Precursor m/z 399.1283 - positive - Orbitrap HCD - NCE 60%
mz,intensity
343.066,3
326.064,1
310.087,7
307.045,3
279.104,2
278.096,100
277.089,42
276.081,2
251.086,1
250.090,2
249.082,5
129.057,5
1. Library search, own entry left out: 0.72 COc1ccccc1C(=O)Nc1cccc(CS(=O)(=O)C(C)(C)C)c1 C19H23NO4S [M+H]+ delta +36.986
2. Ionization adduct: [M+H]+
3. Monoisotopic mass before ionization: 398.1213
4. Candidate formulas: C20H19FN4O2S (-0.6 ppm), C15H20ClFN8S (+1.5 ppm), C23H24ClO2P (+2.0 ppm), C15H22F3N2O5P (-2.1 ppm), C19H18N4O6 (-4.0 ppm); 84 CHNOPSFCl formulas within 5 ppm
5. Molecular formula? C20H19FN4O2S
6. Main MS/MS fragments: 343.066 C16H12FN4O2S+; 277.089 C16H10FN4+
7. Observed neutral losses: C4H8 (butene) to 343.066
8. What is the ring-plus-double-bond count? 13
9. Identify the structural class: Aminoquinolines and derivatives
10. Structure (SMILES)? CC(C)(C)S(=O)(=O)c1ccc2nccc(Nc3n[nH]c4ccc(F)cc34)c2c1
